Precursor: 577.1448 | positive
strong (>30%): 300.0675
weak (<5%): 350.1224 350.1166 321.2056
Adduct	[2M+Na]+
Formula	C14H15NO3S
Instrument	Bruker timsTOF Pro 2
Collision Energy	20 eV
Ccs	292.0
